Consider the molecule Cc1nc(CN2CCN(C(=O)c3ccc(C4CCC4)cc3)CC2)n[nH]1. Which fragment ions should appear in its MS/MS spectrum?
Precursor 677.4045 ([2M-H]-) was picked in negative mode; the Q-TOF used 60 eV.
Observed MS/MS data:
338.1987	100%
310.1668	38%
243.1509	24%
137.0838	8%
215.1165	7%
174.0924	4%
